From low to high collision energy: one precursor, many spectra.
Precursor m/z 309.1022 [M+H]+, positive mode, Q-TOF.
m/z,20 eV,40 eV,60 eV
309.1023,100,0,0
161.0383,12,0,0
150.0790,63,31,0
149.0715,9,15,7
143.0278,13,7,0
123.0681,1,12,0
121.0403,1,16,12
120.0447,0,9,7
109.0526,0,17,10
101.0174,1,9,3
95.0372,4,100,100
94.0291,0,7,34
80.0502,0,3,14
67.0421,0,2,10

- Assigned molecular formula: C13H16N4O3S
- Any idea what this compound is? 1,2-dimethyl-4-({3-methyl-1H,2H,3H-pyrido[2,3-b][1,4]oxazin-1-yl}sulfonyl)-1H-imidazole
- Please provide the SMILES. N1(S(=O)(=O)c2cn(C)c(C)n2)CC(C)Oc2ncccc21
